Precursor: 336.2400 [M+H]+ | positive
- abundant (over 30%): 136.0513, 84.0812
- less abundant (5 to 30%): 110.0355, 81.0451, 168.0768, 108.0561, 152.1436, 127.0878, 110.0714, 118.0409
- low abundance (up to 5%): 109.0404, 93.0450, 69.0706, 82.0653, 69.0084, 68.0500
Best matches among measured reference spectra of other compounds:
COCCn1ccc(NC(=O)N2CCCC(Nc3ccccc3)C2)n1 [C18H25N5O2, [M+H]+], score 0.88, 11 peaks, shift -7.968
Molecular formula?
C17H29N5O2
Which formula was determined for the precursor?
C17H30N5O2+
Peak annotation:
136.0513 C6H6N3O+; 110.0355 C4H4N3O+; 84.0812 C5H10N+
Molecular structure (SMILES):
COCCn1ccc(NC(=O)NC2CCN(C3CCCC3)CC2)n1
Instrument:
Bruker timsTOF Pro 2
CE:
60 eV
CCS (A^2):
186.5
